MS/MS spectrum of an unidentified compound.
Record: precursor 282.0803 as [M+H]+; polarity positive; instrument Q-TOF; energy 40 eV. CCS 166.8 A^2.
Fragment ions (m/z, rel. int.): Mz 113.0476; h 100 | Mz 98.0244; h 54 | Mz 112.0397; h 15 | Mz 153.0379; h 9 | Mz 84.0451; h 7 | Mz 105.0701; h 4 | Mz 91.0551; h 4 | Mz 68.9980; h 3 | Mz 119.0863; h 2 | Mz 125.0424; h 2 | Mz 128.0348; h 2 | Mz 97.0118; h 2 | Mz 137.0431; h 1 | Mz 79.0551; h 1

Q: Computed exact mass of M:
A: 281.0722
Q: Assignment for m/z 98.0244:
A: C4H4NO2+
Q: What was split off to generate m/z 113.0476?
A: C8H9O2S
Q: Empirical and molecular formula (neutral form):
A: C13H15NO4S
Q: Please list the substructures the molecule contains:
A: methoxy, benzene ring
Q: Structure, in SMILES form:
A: COc1cc(CS(=O)(=O)c2ccc(C)c(C)c2)on1
